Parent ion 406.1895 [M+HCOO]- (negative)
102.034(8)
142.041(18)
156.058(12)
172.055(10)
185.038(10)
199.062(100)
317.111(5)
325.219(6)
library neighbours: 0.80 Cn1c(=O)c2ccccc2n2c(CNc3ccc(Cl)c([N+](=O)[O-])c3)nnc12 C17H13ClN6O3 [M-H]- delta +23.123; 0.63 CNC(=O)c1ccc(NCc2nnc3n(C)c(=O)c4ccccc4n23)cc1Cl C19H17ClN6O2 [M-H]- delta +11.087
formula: C21H23N5O
precursor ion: C22H24N5O3-
fragments: 199.062 C10H7N4O-
smiles: CCc1ccc(NCc2nnc3n(C)c(=O)c4ccccc4n23)cc1CC
instrument: Bruker timsTOF Pro 2
collision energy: 40 eV
ccs: 273.8
